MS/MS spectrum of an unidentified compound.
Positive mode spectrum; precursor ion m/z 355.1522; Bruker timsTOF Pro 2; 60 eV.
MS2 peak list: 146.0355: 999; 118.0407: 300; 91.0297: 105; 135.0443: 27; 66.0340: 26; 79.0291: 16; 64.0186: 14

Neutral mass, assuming [M+H]+: 355.1522 - 1.0073 = 354.1449 Da.
formula_candidates=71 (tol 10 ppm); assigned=C17H18N6O3; error=+2.5 ppm; rdbe=12
The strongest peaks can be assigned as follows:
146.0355 C7H4N3O+, loss of C10H15N3O2
118.0407 C6H4N3+, loss of C11H15N3O3
91.0297 C5H3N2+, loss of C12H16N4O3
Result: (2R,6R)-2-(3-cyclopropyl-1,2,4-oxadiazol-5-yl)-6-methyl-4-{pyrazolo[1,5-a]pyrimidine-3-carbonyl}morpholine | C17H18N6O3 | CC1CN(C(=O)c2cnn3cccnc23)CC(c2nc(C3CC3)no2)O1
